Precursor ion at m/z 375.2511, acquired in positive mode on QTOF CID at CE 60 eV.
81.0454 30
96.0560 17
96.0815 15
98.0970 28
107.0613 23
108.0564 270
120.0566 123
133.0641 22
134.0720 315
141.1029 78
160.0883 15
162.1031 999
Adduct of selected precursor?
[M+H]+
Which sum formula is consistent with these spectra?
C19H30N6O2
For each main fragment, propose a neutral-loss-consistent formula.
162.1031 C9H12N3+; 141.1029 C7H13N2O+; 134.0720 C7H8N3+; 120.0566 C6H6N3+; 108.0564 C5H6N3+
Structure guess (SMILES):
CC(=O)N1CCCC(CNC(=O)N(C)C2CCCN(c3cccnn3)C2)C1
Any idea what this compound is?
1-[(1-acetylpiperidin-3-yl)methyl]-3-methyl-3-[1-(pyridazin-3-yl)piperidin-3-yl]urea
